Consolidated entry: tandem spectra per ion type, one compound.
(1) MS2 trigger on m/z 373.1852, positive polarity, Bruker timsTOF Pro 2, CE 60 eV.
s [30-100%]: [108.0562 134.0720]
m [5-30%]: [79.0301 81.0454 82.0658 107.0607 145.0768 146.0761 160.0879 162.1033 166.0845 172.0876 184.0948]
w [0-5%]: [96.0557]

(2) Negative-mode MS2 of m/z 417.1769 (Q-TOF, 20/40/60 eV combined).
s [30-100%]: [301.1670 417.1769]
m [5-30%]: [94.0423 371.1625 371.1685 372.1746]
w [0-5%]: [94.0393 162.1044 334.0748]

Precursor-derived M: 372.1779 from 373.1852 as [M+H]+, 372.1787 from 417.1769 as [M+HCOO]-.
Formula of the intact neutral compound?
C17H23F3N4O2
Peak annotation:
from the [M+HCOO]- precursor, 371.1685 C17H22F3N4O2-; 301.1670 C16H21N4O2-
Connectivity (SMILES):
O=C(C1CCN(c2cnccn2)CC1)N1CCCC(O)(C(F)(F)F)CC1
So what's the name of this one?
1-[1-(pyrazin-2-yl)piperidine-4-carbonyl]-4-(trifluoromethyl)azepan-4-ol
